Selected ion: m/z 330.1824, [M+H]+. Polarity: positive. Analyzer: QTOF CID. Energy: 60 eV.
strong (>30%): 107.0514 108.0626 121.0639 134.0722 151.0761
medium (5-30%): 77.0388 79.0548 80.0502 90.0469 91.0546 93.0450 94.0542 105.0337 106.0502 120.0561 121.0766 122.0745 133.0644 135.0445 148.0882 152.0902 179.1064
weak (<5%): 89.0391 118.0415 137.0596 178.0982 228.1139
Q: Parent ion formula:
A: C18H24N3O3+
Q: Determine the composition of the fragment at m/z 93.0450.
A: C5H5N2+
Q: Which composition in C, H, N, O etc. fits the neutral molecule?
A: C18H23N3O3
Q: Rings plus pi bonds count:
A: 9
Q: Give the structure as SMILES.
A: COc1ccc(CNc2ccc(N3CCOCC3)nc2)cc1OC
